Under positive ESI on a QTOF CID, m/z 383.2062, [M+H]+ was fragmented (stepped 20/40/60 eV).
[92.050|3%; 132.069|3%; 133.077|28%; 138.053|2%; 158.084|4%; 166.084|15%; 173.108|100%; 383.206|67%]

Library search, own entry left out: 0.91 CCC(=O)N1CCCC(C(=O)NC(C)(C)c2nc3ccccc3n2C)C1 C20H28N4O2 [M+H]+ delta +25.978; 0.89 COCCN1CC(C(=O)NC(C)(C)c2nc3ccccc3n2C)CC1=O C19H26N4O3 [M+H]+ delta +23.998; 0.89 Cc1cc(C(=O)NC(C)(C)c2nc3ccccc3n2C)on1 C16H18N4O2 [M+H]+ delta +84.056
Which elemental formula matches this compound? C19H25F3N4O
Annotated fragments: 173.108 C11H13N2+; 166.084 C7H11F3N+; 158.084 C10H10N2+; 133.077 C8H9N2+
Structure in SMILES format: Cn1c(C(C)(C)NC(=O)C2CCCN(CC(F)(F)F)C2)nc2ccccc21
